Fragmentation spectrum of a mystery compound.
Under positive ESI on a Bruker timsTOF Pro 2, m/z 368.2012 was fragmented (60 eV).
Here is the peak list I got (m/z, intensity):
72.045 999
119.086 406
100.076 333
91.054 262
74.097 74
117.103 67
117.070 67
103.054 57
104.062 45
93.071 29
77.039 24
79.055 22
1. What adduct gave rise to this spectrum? [M+H]+
2. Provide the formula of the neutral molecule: C18H29N3O3S
3. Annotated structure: CCN(CC)C(=O)N1CCN(S(=O)(=O)c2c(C)cc(C)cc2C)CC1
